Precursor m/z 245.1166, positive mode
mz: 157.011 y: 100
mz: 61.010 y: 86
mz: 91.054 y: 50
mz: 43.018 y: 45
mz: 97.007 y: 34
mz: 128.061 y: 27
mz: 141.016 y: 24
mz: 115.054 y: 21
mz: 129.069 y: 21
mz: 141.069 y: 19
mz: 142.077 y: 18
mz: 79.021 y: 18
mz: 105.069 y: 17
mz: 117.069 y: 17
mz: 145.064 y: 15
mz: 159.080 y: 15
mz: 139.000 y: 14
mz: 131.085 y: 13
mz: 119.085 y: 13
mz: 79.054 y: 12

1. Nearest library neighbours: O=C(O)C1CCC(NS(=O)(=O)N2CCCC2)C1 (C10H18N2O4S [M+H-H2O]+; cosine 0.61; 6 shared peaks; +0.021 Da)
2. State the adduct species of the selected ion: [M+H-2H2O]+
3. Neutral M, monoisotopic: 280.1311
4. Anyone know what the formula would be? C15H20O5
5. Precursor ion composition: C15H17O3+
6. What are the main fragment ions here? 159.080 C11H11O+; 145.064 C10H9O+; 142.077 C11H10+; 131.085 C10H11+; 129.069 C10H9+; 128.061 C10H8+; 105.069 C8H9+; 43.018 C2H3O+
7. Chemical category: Lipids and lipid-like molecules > Prenol lipids
8. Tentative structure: C=C1C(=O)OC2OC3(C)CCC4C(C)CCC1C24OO3
9. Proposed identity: Artemisitene
10. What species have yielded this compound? Artemisia carvifolia, Artemisia apiacea and 1 more
11. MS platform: Orbitrap ID-X
12. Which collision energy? NCE 60%
